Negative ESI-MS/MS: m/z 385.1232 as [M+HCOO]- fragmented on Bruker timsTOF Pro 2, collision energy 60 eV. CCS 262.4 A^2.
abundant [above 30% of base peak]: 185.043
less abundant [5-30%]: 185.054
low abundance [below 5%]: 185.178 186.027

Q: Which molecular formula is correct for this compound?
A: C19H20N2O2S
Q: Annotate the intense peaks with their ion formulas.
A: 185.043 C12H9S-
Q: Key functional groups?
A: amide, benzene ring, thiophene
Q: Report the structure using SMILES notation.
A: CCNC(=O)C1CN(C(=O)c2cc3c(s2)-c2ccccc2CC3)C1
